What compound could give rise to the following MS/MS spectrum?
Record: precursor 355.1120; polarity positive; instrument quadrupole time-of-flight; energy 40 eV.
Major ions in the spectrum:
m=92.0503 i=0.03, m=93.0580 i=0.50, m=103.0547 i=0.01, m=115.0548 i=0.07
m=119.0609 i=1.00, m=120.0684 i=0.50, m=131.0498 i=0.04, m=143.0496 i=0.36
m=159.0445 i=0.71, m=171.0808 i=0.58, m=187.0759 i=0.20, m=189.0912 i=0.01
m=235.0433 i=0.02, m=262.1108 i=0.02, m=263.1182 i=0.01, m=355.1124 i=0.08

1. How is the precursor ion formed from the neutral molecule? [M+H]+
2. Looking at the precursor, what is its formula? C19H19N2O3S+
3. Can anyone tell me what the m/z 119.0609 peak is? C7H7N2+
4. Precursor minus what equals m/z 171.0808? C7H8N2O2S
5. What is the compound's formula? C19H18N2O3S
6. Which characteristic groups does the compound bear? aniline nitrogen; sulfonamide; benzene ring; pyridine
7. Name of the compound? 1-[(4-ethoxynaphthalen-1-yl)sulfonyl]-1H,2H,3H-pyrrolo[3,2-c]pyridine
8. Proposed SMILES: S(=O)(=O)(c1ccc(OCC)c2ccccc12)N1CCc2cnccc21
